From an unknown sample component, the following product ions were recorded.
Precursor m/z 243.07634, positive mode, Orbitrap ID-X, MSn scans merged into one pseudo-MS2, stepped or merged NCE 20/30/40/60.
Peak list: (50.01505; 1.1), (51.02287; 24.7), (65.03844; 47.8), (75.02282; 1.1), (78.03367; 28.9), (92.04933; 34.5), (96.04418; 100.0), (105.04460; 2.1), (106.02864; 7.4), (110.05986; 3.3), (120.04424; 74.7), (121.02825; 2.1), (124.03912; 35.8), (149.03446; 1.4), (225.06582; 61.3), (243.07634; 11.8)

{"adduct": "[M+H]+", "precursor_ion": "C13H11N2O3+", "fragments": "225.06582 C13H9N2O2+, 120.04424 C7H6NO+, 110.05986 C6H8NO+, 106.02864 C6H4NO+, 92.04933 C6H6N+, 78.03367 C5H4N+", "formula": "C13H10N2O3", "rdbe": "10", "groups": "carboxylic acid; amide; benzene ring; pyridine", "name": "4-(pyridine-2-amido)benzoic acid", "smiles": "O=C(O)c1ccc(NC(=O)c2ccccn2)cc1"}
